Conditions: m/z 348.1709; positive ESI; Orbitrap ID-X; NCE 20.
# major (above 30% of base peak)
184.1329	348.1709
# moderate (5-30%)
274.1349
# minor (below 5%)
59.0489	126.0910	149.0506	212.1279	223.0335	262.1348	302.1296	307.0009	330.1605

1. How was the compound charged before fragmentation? [M+H]+
2. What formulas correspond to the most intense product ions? 274.1349 C15H17FN3O+, 184.1329 C10H18NO2+, 149.0506 C8H6FN2+
3. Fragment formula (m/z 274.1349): C15H17FN3O+
4. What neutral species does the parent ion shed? C3H6O2 (C3H6O2 (methyl acetate or propionic acid)) to 274.1349
5. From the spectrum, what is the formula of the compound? C18H22FN3O3
6. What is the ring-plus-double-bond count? 9
7. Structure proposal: n1oc(CC2CCCN(C(=O)COCC)C2)nc1-c1ccccc1F
